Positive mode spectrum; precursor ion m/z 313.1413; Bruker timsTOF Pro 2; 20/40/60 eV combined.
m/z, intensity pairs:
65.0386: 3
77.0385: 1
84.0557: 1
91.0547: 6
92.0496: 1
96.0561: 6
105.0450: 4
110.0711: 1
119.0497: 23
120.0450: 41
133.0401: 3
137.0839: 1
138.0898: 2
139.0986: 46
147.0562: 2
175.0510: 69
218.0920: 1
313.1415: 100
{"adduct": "[M+H]+", "neutral_mass": "312.1335", "precursor_ion": "C15H17N6O2+", "formula": "C15H16N6O2", "rdbe": "11", "groups": "amide, furan, pyrazole", "smiles": "Cc1ccc(-c2cc(C(=O)N3CCn4c(C)nnc4C3)[nH]n2)o1"}
